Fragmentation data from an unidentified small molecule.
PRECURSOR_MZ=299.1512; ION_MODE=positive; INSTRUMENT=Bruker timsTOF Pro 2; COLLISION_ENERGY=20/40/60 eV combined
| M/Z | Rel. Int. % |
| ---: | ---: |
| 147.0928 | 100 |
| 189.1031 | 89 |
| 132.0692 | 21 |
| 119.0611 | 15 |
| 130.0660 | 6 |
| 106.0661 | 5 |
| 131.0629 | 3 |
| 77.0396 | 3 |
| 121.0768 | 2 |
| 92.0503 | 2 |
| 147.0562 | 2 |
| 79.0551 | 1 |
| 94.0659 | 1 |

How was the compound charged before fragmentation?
[M+H]+
Uncharged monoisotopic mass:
298.1430
Which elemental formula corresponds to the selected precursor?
C16H19N4O2+
Major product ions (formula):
189.1031 C11H13N2O+, 147.0928 C9H11N2+, 132.0692 C8H8N2+
Peak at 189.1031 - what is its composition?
C11H13N2O+
Anyone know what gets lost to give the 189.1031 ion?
C5H6N2O
What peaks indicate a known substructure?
77.0396 = phenyl
Identify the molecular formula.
C16H18N4O2
Note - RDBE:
10
Detected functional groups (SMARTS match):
lactam; aniline nitrogen; benzene ring
Connectivity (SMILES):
CC1CC(=O)Nc2ccccc2N1Cc1nc(C2CC2)no1
What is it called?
5-[(3-cyclopropyl-1,2,4-oxadiazol-5-yl)methyl]-4-methyl-2,3,4,5-tetrahydro-1H-1,5-benzodiazepin-2-one
